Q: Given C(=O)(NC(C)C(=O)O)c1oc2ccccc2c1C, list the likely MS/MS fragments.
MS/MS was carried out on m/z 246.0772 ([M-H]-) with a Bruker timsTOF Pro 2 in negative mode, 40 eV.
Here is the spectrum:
mass|intensity
133.0659|1000
131.0506|638
103.0555|551
143.0495|67
187.0633|62
93.0340|57
117.0348|52
130.0427|38
119.0494|32
186.0565|29
144.0574|23
CCS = 163.3
